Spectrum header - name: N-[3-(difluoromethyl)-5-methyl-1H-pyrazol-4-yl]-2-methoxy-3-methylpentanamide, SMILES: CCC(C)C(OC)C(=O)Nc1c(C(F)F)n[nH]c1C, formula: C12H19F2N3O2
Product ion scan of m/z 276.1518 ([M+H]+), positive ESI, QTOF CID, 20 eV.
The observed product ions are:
m/e	Intensity	Ion
101.0964	3	C6H13O+
136.0514	4
150.0665	4	C7H8N3O+
154.0419	18
159.0924	2
162.0663	2
162.1034	17
164.0826	16
174.0481	80	C6H6F2N3O+
176.1190	8
178.0987	3
182.0730	11	C8H9FN3O+
182.1094	71
187.0875	3
196.1257	2
204.1139	53
216.1316	12	C10H16F2N3+
224.1202	87
256.1456	3	C12H19FN3O2+
276.1527	100	C12H20F2N3O2+
Collision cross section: 229.6
